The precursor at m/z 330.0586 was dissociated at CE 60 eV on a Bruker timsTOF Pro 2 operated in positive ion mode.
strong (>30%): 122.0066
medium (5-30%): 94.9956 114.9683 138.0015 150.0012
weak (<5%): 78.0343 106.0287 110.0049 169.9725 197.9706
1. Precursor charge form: [M+H]+
2. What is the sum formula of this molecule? C12H15N3O4S2
3. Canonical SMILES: CCNC(=O)C(C)NS(=O)(=O)c1ccc2[nH]c(=O)sc2c1
